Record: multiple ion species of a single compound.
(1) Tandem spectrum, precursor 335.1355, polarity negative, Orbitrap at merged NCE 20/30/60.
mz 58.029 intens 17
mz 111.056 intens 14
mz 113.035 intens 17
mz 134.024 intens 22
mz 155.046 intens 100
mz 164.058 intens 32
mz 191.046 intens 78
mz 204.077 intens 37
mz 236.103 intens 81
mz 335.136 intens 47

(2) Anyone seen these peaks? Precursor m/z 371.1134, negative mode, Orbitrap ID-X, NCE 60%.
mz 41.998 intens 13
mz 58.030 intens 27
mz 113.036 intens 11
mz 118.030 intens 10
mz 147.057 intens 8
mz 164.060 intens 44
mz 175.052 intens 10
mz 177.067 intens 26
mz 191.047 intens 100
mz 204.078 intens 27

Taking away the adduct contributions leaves 336.1428 from 335.1355 as [M-H]-, 336.1440 from 371.1134 as [M+Cl]-.
1. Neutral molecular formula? C15H20N4O5
2. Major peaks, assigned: from the [M+Cl]- precursor, 204.078 C10H10N3O2-, 191.047 C9H7N2O3-, 177.067 C9H9N2O2-, 58.030 C2H4NO-, 41.998 CNO-
3. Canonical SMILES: N(CC(=O)NCC(=O)Nc1cc(C(=O)NC)ccc1OC)C(C)=O
